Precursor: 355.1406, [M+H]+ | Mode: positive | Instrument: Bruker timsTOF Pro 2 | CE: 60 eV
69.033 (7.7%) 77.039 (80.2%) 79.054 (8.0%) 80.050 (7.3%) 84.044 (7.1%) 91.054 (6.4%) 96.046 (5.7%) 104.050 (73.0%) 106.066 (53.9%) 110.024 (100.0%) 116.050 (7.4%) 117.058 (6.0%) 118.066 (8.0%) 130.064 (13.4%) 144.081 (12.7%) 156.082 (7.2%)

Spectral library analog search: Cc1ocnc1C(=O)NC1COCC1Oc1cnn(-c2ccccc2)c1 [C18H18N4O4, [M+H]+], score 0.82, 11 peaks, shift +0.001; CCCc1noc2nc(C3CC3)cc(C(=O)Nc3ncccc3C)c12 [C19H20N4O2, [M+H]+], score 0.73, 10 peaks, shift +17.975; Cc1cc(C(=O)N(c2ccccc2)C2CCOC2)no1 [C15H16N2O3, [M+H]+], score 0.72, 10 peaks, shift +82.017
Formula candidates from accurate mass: C18H18N4O4 (+1.5 ppm), C21H17F3N2 (-3.0 ppm), C17H23ClN2O4 (-3.7 ppm); 77 CHNOPSFCl formulas within 10 ppm
Molecular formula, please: C18H18N4O4
Formula, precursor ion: C18H19N4O4+
What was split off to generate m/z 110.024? C13H15N3O2
Annotated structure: Cc1conc1C(=O)NC1COCC1Oc1cnn(-c2ccccc2)c1
